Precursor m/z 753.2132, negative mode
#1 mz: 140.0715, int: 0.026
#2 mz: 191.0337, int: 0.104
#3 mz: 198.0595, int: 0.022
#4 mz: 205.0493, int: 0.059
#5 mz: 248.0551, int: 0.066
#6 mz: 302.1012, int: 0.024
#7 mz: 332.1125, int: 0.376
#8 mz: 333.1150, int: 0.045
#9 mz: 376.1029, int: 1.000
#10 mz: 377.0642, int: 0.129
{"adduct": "[2M-H]-", "neutral_mass": "377.1097", "formula": "C19H20FNO4S", "smiles": "Cc1sc(C(=O)N(CC(=O)O)C2CCOCC2)cc1-c1ccc(F)cc1", "name": "2-{1-[4-(4-fluorophenyl)-5-methylthiophen-2-yl]-N-(oxan-4-yl)formamido}acetic acid", "instrument": "Bruker timsTOF Pro 2", "collision_energy": "40 eV", "ccs": "263.0"}
